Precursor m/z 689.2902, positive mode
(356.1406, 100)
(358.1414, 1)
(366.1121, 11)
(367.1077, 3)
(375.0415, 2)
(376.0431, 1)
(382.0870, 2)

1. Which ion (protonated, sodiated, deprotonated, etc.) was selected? [2M+Na]+
2. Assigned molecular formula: C17H23N3O2S
3. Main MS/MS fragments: 356.1406 C17H23N3NaO2S+
4. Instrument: Bruker timsTOF Pro 2
5. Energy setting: 20/40/60 eV combined
6. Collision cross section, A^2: 262.2
